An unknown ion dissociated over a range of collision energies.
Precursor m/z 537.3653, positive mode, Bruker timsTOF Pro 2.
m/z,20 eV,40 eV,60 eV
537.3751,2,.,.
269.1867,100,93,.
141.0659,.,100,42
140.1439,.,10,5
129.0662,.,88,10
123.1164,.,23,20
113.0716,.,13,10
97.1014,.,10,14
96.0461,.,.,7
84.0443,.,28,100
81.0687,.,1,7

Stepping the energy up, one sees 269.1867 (C14H25N2O3+) lose its lead to 84.0443 (C4H6NO+).
1. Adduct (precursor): [2M+H]+
2. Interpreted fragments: 269.1867 C14H25N2O3+, 141.0659 C6H9N2O2+, 140.1439 C9H18N+, 129.0662 C5H9N2O2+, 123.1164 C9H15+, 113.0716 C5H9N2O+, 97.1014 C7H13+, 84.0443 C4H6NO+
3. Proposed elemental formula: C14H24N2O3
4. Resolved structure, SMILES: CC(C)(C)C1OCCC1CNC(=O)C1CCC(=O)N1
